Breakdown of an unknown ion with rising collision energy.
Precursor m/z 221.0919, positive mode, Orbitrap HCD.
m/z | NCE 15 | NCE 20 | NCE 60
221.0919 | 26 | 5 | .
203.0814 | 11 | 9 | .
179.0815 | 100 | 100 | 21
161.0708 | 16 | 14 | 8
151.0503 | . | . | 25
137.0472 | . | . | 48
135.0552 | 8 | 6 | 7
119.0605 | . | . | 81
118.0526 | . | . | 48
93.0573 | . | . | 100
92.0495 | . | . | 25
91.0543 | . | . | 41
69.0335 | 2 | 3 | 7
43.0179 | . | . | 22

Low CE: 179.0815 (C9H11N2O2+) most intense. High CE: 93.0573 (C6H7N+) most intense.
What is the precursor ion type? [M+H]+. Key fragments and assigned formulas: 203.0814 C11H11N2O2+, 179.0815 C9H11N2O2+, 161.0708 C9H9N2O+, 151.0503 C7H7N2O2+, 137.0472 C7H7NO2+, 119.0605 C7H7N2+, 118.0526 C7H6N2+, 93.0573 C6H7N+. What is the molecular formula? C11H12N2O3. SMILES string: CC1CC(=O)Nc2cc(C(=O)O)ccc2N1.
